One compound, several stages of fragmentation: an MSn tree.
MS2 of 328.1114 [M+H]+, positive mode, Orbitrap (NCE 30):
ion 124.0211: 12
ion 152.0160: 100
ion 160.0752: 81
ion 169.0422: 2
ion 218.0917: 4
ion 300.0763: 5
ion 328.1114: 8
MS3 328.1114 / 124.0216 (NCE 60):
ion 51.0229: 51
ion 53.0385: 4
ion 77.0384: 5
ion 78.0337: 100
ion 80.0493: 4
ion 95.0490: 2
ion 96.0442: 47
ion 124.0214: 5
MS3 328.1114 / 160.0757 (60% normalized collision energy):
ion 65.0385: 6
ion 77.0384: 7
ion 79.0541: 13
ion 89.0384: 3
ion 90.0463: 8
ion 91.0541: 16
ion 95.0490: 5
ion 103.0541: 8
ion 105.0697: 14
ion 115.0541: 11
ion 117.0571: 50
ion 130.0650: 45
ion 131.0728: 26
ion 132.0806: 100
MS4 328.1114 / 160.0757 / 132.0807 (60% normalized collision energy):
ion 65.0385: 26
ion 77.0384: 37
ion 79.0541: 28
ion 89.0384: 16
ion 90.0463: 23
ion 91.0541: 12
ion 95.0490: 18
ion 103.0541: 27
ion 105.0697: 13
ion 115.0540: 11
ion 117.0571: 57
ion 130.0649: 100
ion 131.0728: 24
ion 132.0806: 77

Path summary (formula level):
C17H18N3O2S+, minus C11H12N2O2 gives C6H6NS+
C17H18N3O2S+, minus C7H8N2OS gives C10H10NO+, minus CO gives C9H10N+
formula	C17H17N3O2S
smiles	O=C(CSc1ccccn1)NCc1ccc2c(c1)CCC(=O)N2
